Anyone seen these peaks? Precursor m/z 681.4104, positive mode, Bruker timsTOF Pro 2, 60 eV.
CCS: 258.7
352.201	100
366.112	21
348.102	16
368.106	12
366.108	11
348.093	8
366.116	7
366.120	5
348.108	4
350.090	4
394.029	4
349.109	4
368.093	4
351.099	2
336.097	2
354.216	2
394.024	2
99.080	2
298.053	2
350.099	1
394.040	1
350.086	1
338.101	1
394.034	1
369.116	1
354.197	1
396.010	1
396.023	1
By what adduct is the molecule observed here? [2M+Na]+
Provide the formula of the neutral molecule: C19H27N3O2
Assign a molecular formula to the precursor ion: C38H54N6NaO4+
Structure, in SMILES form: CC(C)N(Cc1ccc(C#N)cc1)C(=O)CNC(=O)CC(C)(C)C
Exam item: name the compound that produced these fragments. N-({[(4-cyanophenyl)methyl](propan-2-yl)carbamoyl}methyl)-3,3-dimethylbutanamide
